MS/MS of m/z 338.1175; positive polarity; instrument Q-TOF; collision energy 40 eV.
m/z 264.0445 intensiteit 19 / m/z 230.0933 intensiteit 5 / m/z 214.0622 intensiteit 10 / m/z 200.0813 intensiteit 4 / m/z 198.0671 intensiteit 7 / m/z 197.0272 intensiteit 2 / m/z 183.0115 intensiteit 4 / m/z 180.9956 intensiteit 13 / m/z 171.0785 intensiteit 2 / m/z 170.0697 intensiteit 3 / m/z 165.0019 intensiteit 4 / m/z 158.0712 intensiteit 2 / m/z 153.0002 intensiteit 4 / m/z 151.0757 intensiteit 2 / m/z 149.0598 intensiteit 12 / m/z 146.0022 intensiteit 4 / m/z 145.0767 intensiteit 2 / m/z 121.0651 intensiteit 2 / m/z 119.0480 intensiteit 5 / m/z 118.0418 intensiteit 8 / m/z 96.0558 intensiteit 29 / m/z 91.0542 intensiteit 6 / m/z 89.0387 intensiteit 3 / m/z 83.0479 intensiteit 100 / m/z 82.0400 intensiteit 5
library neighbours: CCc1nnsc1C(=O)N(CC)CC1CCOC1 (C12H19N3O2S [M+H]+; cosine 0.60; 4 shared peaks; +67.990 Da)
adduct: [M+H]+
formula: C15H19N3O4S
fragments: 264.0445 C11H10N3O3S+, 180.9956 C8H5O3S+, 149.0598 C9H9O2+, 119.0480 C8H7O+, 118.0418 C3H8N3S+, 96.0558 C4H6N3+, 91.0542 C7H7+, 82.0400 C3H4N3+
smiles: CCCn1nccc1NS(=O)(=O)c1cccc(C(=O)OC)c1C
